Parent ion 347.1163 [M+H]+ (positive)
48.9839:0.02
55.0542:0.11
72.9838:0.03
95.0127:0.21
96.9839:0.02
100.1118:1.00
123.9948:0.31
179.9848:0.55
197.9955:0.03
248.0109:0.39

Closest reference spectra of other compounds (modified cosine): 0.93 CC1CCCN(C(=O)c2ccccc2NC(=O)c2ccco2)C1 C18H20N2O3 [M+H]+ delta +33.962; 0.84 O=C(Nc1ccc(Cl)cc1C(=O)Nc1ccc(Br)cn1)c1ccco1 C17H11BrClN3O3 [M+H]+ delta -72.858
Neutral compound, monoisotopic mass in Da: 346.1084
Which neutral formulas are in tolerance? C19H14F4N2 (-0.8 ppm), C18H19ClN2O3 (+1.7 ppm), C14H20F2N4S2 (-2.1 ppm), C16H21ClF2N2S (+2.4 ppm); 42 CHNOPSFCl formulas within 5 ppm
Q: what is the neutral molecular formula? C18H19ClN2O3
Interpreted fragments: 248.0109 C12H7ClNO3+, 179.9848 C8H3ClNO2+, 123.9948 C6H3ClN+, 100.1118 C6H14N+, 95.0127 C5H3O2+
Going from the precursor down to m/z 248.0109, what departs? C6H13N
Total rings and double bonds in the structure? 10
Putative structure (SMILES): CC1CCN(C(=O)c2cc(Cl)ccc2NC(=O)c2ccco2)CC1
MS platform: Orbitrap ID-X, MSn scans merged into one pseudo-MS2
Which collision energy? merged NCE 15/20/40/60
